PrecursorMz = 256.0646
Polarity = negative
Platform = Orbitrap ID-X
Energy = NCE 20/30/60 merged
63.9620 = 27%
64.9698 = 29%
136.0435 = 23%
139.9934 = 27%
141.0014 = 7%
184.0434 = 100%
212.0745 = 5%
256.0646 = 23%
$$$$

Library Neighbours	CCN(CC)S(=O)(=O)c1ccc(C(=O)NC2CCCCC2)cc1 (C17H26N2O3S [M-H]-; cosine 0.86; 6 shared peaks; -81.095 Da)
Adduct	[M-H]-
Formula	C11H15NO4S
Fragments	184.0434 C8H10NO2S-, 139.9934 C6H4O2S-, 64.9698 HO2S-
Class	Benzenoids > Benzene and substituted derivatives > Benzenesulfonamides
Smiles	CCN(CC)S(=O)(=O)c1ccc(C(=O)O)cc1
Name	Etebenecid
